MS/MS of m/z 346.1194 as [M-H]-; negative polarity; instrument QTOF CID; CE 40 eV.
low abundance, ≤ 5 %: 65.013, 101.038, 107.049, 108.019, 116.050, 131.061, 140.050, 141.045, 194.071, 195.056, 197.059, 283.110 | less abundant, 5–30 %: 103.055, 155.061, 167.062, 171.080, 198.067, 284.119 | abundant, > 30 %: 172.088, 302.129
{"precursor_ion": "C20H16N3O3-", "formula": "C20H17N3O3", "rdbe": "14", "groups": "lactone, amide, benzene ring, pyrazole", "smiles": "Cc1ccccc1-n1nccc1NC(=O)C1Cc2ccccc2C(=O)O1"}
